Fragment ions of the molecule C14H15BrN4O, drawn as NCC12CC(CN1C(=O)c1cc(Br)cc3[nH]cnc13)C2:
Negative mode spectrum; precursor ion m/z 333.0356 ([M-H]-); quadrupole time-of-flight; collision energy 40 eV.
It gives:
#mass/charge | Abund | annotation
78.918 | 1.00 | Br-
137.072 | 0.02 | C7H9N2O-
170.050 | 0.02 | 
193.948 | 0.40 | C7H3BrN2-
194.955 | 0.62 | C7H4BrN2-
195.069 | 0.03 | 
212.073 | 0.02 | 
237.962 | 0.26 | C8H5BrN3O-
249.961 | 0.07 | C9H5BrN3O-
250.970 | 0.12 | C9H6BrN3O-
273.985 | 0.18 | 
274.994 | 0.40 | C11H8BrN4-
291.998 | 0.17 | C11H9BrN4O-
306.025 | 0.04 | C13H13BrN3O-
333.036 | 0.18 | C14H14BrN4O-
